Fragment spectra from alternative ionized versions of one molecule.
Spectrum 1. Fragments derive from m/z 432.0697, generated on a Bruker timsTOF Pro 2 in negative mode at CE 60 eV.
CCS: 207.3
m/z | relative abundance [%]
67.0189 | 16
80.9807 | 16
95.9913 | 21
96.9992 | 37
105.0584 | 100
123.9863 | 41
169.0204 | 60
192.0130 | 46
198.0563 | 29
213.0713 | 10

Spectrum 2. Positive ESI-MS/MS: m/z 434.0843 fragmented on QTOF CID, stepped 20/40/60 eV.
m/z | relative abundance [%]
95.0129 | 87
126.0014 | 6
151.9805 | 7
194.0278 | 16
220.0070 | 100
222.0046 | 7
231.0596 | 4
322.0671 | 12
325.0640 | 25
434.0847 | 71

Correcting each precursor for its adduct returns 433.0770 from 432.0697 as [M-H]-; 433.0770 from 434.0843 as [M+H]+.
Candidate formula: C19H19N3O5S2. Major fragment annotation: from the [M-H]- precursor, 192.0130 C9H6NO2S-, 169.0204 C7H7NO2S-, 123.9863 C5H2NOS-, 105.0584 C7H7N-, 96.9992 C4H3NS-. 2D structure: Cc1ccc(S(=O)(=O)N(C)C)cc1NC(=O)c1ccc(NC(=O)c2ccco2)s1. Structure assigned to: N-(5-{[5-(dimethylsulfamoyl)-2-methylphenyl]carbamoyl}thiophen-2-yl)furan-2-carboxamide.
